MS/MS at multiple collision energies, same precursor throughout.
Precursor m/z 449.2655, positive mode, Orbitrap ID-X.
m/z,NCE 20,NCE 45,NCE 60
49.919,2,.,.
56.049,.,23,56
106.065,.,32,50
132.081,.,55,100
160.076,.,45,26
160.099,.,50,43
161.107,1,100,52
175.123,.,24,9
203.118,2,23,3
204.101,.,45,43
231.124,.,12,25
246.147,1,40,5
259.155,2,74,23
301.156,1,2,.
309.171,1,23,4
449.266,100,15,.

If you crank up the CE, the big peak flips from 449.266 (C25H33N6O2+) to 132.081 (C9H10N+).
Ion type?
[M+H]+
Identify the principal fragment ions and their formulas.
309.171 C18H21N4O+, 259.155 C14H19N4O+, 231.124 C12H15N4O+, 204.101 C10H12N4O+, 203.118 C12H15N2O+, 175.123 C11H15N2+, 161.107 C10H13N2+, 160.099 C10H12N2+
Composition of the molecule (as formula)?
C25H32N6O2
Top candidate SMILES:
C1CN(c2ccccc2)CCN1C(=O)COc1cc(C(C)(C)C)nn1-c1nc(C)cc(C)n1
